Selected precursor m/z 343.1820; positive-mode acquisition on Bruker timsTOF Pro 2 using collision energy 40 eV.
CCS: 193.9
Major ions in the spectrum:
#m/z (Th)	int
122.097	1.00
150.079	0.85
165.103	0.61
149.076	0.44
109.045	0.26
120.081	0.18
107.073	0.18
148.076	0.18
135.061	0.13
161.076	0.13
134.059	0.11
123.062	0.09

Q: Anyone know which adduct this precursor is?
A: [M+H]+
Q: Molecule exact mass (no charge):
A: 342.1744
Q: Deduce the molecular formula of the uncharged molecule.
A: C20H23FN2O2
Q: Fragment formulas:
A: 165.103 C9H13N2O+; 150.079 C8H10N2O+; 149.076 C10H10F+; 122.097 C8H12N+; 109.045 C7H6F+
Q: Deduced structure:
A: CN(C)c1cccc(C(=O)NC2(c3cccc(F)c3)CCOCC2)c1
Q: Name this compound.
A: 3-(dimethylamino)-N-[4-(3-fluorophenyl)oxan-4-yl]benzamide
